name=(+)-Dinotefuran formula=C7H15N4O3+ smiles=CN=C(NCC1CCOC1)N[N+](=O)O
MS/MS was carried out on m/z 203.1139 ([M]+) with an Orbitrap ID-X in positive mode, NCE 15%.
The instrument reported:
mass/charge: 129.0898; 113.0948; 114.1027; 87.0791; 100.0870; 73.0635; 112.0870; 157.1212; 203.1144; 128.1184; 129.1261; 127.1105
RelativeIntensity: 100; 61; 61; 53; 29; 23; 15; 13; 9; 8; 8; 5
ann: C5H11N3O+; C5H11N3+; C5H12N3+; C3H9N3+; C4H10N3+; C2H7N3+; C5H10N3+; C7H15N3O+; C7H15N4O3+; C6H14N3+; C6H15N3+; C6H13N3+
